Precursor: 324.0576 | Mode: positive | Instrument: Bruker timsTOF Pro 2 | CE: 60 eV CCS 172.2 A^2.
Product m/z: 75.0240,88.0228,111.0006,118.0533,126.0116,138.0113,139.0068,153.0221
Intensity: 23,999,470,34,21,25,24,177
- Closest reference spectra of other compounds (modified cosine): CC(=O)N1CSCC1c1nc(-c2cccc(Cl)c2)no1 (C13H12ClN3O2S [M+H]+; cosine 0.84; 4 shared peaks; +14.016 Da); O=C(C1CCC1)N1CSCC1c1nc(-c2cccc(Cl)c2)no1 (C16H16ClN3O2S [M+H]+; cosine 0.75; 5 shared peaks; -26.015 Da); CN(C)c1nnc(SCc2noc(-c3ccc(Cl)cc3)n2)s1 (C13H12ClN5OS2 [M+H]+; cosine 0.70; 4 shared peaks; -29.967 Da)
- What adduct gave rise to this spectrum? [M+H]+
- Calculate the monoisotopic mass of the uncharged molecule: 323.0495
- what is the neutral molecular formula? C14H14ClN3O2S
- Top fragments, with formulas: 153.0221 C7H6ClN2+, 118.0533 C7H6N2+, 111.0006 C4H3N2S+, 88.0228 C3H6NS+
- Name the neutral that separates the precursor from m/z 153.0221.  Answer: C7H9NO2S
- What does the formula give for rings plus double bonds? 9
- Putative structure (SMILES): CCC(=O)N1CSCC1c1nc(-c2cccc(Cl)c2)no1
